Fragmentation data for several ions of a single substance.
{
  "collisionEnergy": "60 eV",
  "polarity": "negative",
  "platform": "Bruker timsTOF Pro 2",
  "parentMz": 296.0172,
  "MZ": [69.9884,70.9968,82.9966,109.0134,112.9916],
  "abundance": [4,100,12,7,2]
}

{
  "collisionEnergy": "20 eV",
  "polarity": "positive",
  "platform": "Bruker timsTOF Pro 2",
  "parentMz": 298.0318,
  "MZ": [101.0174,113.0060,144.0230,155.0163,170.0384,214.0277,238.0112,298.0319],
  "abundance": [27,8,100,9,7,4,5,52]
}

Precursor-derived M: 297.0245 from 296.0172 as [M-H]-; 297.0245 from 298.0318 as [M+H]+.
Question: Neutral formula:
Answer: C11H11N3O3S2
Question: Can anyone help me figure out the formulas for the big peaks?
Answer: from the [M+H]+ precursor, 238.0112 C9H8N3OS2+, 170.0384 C6H8N3OS+, 155.0163 C7H7O2S+, 144.0230 C4H6N3OS+, 101.0174 C3H5N2S+
Question: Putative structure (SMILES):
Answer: Cc1nnsc1C(=O)NC(CC(=O)O)c1cccs1
